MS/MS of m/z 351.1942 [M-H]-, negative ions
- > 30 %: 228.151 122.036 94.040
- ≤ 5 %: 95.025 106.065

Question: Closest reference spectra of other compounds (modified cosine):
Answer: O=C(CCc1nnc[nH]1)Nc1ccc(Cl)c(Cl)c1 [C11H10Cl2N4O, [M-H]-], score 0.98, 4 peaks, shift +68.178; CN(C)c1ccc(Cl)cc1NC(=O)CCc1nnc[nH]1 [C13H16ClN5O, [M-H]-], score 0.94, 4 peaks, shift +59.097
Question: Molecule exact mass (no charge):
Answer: 352.2012
Question: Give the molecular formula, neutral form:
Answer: C19H24N6O
Question: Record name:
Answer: N-[3-tert-butyl-1-(3-methylphenyl)-1H-pyrazol-5-yl]-3-(4H-1,2,4-triazol-3-yl)propanamide
Question: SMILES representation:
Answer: Cc1cccc(-n2nc(C(C)(C)C)cc2NC(=O)CCc2nnc[nH]2)c1
Question: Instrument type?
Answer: Bruker timsTOF Pro 2
Question: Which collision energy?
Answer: 40 eV
Question: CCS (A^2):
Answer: 196.9
